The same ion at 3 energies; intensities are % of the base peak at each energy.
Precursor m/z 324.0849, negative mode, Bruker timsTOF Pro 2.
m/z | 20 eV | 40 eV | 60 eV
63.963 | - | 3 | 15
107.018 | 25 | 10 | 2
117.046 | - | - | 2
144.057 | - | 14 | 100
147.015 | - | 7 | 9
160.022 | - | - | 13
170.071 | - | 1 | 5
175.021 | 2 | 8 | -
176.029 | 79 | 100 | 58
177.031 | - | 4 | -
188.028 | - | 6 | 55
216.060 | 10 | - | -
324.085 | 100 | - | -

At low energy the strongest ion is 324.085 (C14H18N3O2S2-), but at high energy 144.057 (C8H6N3-) outgrows it.
adduct	[M-H]-
formula	C14H19N3O2S2
name	3-phenyl-5-{[3-(propane-2-sulfonyl)propyl]sulfanyl}-4H-1,2,4-triazole
smiles	CC(C)S(=O)(=O)CCCSc1nnc(-c2ccccc2)[nH]1
